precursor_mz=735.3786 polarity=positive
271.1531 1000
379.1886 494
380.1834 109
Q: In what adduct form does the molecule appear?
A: [2M+Na]+
Q: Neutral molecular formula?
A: C18H24N6O2
Q: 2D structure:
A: N1(C(=O)c2[nH]ncc2C)CCN(C(=O)c2[nH]ncc2C)C2CCCCC21
Q: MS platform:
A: Bruker timsTOF Pro 2
Q: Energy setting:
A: 60 eV
Q: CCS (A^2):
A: 258.3
